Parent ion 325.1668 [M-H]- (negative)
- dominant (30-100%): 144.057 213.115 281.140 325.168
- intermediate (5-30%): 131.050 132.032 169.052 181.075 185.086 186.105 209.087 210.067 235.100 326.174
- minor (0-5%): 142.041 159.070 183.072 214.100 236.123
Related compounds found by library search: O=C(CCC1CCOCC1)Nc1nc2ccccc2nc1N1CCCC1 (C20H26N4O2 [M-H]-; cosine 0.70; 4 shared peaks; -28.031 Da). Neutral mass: 326.1743. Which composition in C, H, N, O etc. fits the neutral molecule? C18H22N4O2. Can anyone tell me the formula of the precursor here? C18H21N4O2-. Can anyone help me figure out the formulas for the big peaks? 281.140 C16H17N4O-; 213.115 C12H13N4-; 144.057 C8H6N3-. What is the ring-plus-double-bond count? 10. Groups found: amide; benzene ring; pyrrolidine. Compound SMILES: CC1CC(C(=O)Nc2nc3ccccc3nc2N2CCCC2)CO1. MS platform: Bruker timsTOF Pro 2. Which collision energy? 40 eV. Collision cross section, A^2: 184.5.
